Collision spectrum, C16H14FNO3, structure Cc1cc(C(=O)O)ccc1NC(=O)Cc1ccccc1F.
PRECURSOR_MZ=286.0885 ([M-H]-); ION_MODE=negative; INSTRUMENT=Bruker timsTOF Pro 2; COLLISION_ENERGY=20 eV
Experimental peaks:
    109.046 -- 64
    132.046 -- 24
    150.055 -- 3
    176.035 -- 95
    180.082 -- 3
    222.092 -- 71
    266.083 -- 100
    286.089 -- 31
CCS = 167.3
